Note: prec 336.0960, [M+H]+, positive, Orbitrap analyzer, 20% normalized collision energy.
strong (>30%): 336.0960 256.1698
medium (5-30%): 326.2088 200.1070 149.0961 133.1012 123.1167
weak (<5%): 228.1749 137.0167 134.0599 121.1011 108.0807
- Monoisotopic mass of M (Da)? 335.0885
- What's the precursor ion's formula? C17H23BrNO+
- Determine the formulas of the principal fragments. 256.1698 C17H22NO+, 200.1070 C13H14NO+, 149.0961 C10H13O+, 133.1012 C10H13+, 123.1167 C9H15+
- Give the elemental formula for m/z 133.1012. C10H13+
- NEUTRAL_LOSSES: BrH (hydrogen bromide) to 256.1698
- Elemental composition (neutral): C17H22BrNO
- Anyone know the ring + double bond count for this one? 7
- Which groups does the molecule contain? amide; benzene ring
- Deduced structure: Cc1cccc(NC(=O)C23CCC(C)(C2Br)C3(C)C)c1
